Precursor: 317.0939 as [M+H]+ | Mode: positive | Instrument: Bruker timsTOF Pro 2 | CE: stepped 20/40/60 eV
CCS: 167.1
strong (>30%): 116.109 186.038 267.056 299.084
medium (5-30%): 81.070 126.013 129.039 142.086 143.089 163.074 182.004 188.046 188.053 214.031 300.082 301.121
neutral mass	316.0871
formula	C13H14F2N2O5
rdbe	7
groups	ester, amide, alcohol, methoxy, benzene ring, aryl fluoride
smiles	COC(=O)c1cc(NC(=O)C(=O)NCC(C)O)c(F)cc1F
